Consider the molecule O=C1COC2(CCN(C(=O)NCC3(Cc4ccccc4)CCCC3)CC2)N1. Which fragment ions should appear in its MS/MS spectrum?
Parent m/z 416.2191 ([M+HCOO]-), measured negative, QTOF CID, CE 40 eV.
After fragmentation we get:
96.0464 [14] C5H6NO-; 97.0791 [4] C5H9N2-; 108.0461 [3] C6H6NO-; 126.0564 [15] C6H8NO2-; 155.0826 [100] C7H11N2O2-
